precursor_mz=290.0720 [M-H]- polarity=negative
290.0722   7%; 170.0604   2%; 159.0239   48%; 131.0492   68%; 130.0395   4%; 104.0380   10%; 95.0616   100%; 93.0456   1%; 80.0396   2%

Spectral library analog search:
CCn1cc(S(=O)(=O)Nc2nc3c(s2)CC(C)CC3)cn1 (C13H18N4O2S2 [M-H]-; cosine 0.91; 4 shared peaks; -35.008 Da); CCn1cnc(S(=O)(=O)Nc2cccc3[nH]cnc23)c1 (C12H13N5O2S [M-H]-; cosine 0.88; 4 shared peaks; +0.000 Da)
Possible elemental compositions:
C12H13N5O2S (+1.0 ppm), C7H16F2N3O5P (-1.0 ppm), C9H14FN5O3S (-3.0 ppm), C9H17ClF3N3S (+3.1 ppm), C11H18ClN3O2S (-5.3 ppm); 41 CHNOPSFCl formulas within 10 ppm
Q: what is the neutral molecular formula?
C12H13N5O2S
Write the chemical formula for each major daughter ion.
159.0239 C5H7N2O2S-; 130.0395 C7H4N3-; 95.0616 C5H7N2-
Substructures:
aniline nitrogen; sulfonamide; benzene ring; pyrazole
Predicted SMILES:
Cc1nn(C)cc1S(=O)(=O)Nc1cccc2[nH]ncc12
Instrument:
Bruker timsTOF Pro 2
Energy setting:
40 eV
CCS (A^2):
165.8
